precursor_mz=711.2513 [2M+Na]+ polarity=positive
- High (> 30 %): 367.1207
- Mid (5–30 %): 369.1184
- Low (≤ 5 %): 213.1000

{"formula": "C17H20N4O2S", "smiles": "CNc1snc(C)c1C(=O)NCc1cccc(N2CCCC2=O)c1", "instrument": "Bruker timsTOF Pro 2", "collision_energy": "40 eV", "ccs": "247.7"}
